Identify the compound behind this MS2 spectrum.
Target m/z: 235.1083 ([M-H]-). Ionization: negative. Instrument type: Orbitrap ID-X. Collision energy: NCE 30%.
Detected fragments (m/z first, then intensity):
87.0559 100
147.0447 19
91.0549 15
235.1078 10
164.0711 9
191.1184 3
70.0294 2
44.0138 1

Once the [M-H]- adduct is accounted for, M = 235.1083 + 1.0073 = 236.1156 Da.
4 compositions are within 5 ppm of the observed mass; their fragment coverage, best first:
C12H16N2O3 -2.2 ppm, 100%
C6H17N6O2P +2.2 ppm, 88%
C7H17ClN6O +1.4 ppm, 69%
C10H18F2N2S -1.3 ppm, 10%
Most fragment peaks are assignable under C12H16N2O3, so it is kept (-2.2 ppm, RDBE 6).
Peak-by-peak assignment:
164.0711 C9H10NO2-, loss of C3H5NO
147.0447 C9H7O2-, loss of C3H8N2O
91.0549 C7H7-, loss of C5H8N2O3
87.0559 C3H7N2O-, loss of C9H8O2
Explained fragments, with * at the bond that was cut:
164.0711 *NC(Cc1ccccc1)C(=O)O
147.0447 *C(Cc1ccccc1)C(=O)O
91.0549 *Cc1ccccc1
87.0559 *NC(=O)C(C)N
Structure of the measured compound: Ala-phe, C12H16N2O3, CC(N)C(=O)NC(Cc1ccccc1)C(=O)O.
Note: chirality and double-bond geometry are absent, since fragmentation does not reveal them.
